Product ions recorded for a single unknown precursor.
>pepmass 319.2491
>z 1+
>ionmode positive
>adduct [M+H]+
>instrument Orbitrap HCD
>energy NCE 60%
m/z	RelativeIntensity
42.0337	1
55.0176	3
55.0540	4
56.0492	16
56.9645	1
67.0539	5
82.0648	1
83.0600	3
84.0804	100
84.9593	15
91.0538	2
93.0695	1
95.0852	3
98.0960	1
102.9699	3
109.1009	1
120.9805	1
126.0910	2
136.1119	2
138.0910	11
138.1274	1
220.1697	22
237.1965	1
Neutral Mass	318.2420
Precursor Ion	C18H31N4O+
Fragments	220.1697 C14H22NO+; 138.0910 C8H12NO+; 84.0804 C5H10N+; 67.0539 C5H7+; 56.0492 C3H6N+; 55.0540 C4H7+
Formula	C18H30N4O
Groups	amide, primary amine, pyrrolidine, imidazole
Smiles	Cc1nccn1CC1CCCN1C(=O)CC1(CN)CCCCC1
